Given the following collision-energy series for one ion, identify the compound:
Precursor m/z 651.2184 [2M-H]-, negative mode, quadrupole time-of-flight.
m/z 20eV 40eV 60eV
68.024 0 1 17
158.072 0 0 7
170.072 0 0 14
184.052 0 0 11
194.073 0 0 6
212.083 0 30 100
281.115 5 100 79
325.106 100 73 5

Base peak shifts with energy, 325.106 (C15H13N6O3-) first, then 212.083 (C12H10N3O-) at the top of the ramp.
1. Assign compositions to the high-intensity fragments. 325.106 C15H13N6O3-; 281.115 C14H13N6O-; 212.083 C12H10N3O-; 184.052 C10H6N3O-; 170.072 C10H8N3-; 68.024 C2H2N3-
2. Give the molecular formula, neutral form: C15H14N6O3
3. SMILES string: O=C(CCn1cncn1)Nc1cccc(-n2ccc(C(=O)O)n2)c1
4. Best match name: 1-{3-[3-(1H-1,2,4-triazol-1-yl)propanamido]phenyl}-1H-pyrazole-3-carboxylic acid
